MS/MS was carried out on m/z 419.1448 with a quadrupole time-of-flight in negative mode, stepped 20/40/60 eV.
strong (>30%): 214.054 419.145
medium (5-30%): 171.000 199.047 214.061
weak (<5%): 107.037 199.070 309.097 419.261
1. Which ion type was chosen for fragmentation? [M-H]-
2. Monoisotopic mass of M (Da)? 420.1519
3. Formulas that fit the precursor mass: C12H27F2N6O4PS (+0.1 ppm), C21H25FN2O4S (+0.4 ppm), C17H29N2O6PS (+8.8 ppm), C18H26F6O2S (-8.8 ppm), C16H22F6N2O4 (+8.8 ppm); 192 CHNOPSFCl formulas within 10 ppm
4. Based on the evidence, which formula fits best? C21H25FN2O4S
5. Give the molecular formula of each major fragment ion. 214.054 C9H12NO3S-
6. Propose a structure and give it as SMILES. CCCOc1ccc(S(=O)(=O)N2CCC(C(=O)Nc3ccc(F)cc3)CC2)cc1
7. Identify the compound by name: N-(4-fluorophenyl)-1-(4-propoxybenzenesulfonyl)piperidine-4-carboxamide
